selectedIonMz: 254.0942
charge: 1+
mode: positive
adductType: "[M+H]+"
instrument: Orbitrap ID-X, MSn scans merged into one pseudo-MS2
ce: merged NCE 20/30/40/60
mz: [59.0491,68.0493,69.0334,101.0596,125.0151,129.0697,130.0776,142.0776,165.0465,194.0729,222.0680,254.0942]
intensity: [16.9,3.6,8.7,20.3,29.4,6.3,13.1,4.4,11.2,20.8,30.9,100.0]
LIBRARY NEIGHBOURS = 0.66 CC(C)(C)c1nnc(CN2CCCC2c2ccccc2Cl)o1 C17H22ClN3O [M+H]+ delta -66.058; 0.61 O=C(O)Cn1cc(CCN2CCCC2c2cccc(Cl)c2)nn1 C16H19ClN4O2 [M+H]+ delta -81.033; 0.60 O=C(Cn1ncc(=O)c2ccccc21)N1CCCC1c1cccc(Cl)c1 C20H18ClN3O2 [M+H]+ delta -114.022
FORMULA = C13H16ClNO2
FRAGMENTS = 222.0680 C12H13ClNO+, 194.0729 C11H13ClN+, 125.0151 C7H6Cl+
SMILES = COC(=O)C1CCNCC1c1ccc(Cl)cc1
